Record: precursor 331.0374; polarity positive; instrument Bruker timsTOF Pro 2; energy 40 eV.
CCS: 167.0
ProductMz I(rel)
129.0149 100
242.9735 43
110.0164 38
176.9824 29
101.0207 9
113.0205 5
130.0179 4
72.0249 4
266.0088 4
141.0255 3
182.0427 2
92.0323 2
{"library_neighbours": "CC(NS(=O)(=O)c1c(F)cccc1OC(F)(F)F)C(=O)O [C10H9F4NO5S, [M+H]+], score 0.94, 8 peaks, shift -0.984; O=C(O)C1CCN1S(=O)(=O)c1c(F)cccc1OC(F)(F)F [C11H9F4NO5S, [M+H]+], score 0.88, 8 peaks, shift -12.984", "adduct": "[M+H]+", "candidate_formulas": "C10H10F4N2O4S (+1.2 ppm), C9H9F3N2O8 (-3.0 ppm), C12H20Cl2O2S2 (+5.9 ppm), C12H9ClF2N4O3 (-9.1 ppm); 113 CHNOPSFCl formulas within 10 ppm", "formula": "C10H10F4N2O4S", "fragments": "266.0088 C9H7F3NO3S+; 242.9735 C7H3F4O3S+; 110.0164 C6H3FO+", "smiles": "CC(NS(=O)(=O)c1c(F)cccc1OC(F)(F)F)C(N)=O"}
